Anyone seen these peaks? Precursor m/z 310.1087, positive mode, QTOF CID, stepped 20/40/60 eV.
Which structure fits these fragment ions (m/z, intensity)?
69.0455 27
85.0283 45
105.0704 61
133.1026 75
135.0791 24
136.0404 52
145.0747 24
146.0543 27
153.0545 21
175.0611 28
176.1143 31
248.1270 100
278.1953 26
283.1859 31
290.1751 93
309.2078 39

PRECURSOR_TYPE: [M+H]+
Identify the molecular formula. C13H18F3NO2S
Precursor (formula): C13H19F3NO2S+
Which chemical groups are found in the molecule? sulfonamide; benzene ring; trifluoromethyl
SMILES: Cc1cc(C)c(C)c(S(=O)(=O)N(C)CC(F)(F)F)c1C
